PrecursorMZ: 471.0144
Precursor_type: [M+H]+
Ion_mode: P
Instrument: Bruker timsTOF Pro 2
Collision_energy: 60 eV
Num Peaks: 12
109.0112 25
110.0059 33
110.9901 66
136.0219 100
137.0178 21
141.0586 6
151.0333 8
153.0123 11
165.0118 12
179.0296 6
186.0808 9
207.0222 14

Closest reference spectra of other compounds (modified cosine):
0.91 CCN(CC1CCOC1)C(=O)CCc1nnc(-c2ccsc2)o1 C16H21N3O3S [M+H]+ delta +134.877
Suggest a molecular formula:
C20H15BrN4O3S
Which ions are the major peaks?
207.0222 C9H7N2O2S+; 179.0296 C8H7N2OS+; 165.0118 C7H5N2OS+; 153.0123 C6H5N2OS+; 151.0333 C7H7N2S+; 137.0178 C6H5N2S+
Substructure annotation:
amide; benzene ring; pyridine; thiophene; aryl bromide
Proposed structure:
O=C(CCc1nnc(-c2ccsc2)o1)Nc1ccc(Oc2cccc(Br)c2)nc1
